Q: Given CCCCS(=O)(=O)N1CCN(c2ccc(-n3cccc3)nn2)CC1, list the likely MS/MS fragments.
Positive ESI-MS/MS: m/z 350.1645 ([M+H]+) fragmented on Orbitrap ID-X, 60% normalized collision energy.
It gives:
68.0490 ... 0.11, 122.0710 ... 0.10, 131.0596 ... 0.12, 144.0546 ... 0.10, 147.0547 ... 0.28, 160.0737 ... 0.11, 160.0868 ... 0.14, 161.0817 ... 1.00, 173.0820 ... 0.20, 185.0816 ... 0.09, 199.0971 ... 0.11
